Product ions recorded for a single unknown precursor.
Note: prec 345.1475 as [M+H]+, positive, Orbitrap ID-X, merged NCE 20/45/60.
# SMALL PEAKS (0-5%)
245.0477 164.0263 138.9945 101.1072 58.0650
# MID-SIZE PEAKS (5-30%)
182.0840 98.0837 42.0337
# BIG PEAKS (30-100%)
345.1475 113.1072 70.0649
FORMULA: C18H21ClN4O
SMILES: CN1CCN(CC(C#N)Cc2cc(-c3ccccc3Cl)on2)CC1
